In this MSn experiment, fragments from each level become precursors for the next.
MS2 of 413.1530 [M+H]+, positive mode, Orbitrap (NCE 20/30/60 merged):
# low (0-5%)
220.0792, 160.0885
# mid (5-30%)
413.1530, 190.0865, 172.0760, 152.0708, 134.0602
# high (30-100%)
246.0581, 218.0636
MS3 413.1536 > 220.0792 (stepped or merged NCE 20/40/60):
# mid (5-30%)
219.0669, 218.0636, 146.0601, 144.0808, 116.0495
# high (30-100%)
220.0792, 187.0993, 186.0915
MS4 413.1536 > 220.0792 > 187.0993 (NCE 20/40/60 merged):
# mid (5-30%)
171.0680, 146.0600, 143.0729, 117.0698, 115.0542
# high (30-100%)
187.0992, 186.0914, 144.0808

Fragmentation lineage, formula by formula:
C22H25N2O4S+ -(C10H11NO3)-> C12H14NOS+ -(HS)-> C12H13NO+
Q: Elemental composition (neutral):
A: C22H24N2O4S
Q: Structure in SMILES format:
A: CCOC(=O)c1c(C)[nH]c(C(=O)CSc2cc(C)c3ccc(OC)cc3n2)c1C
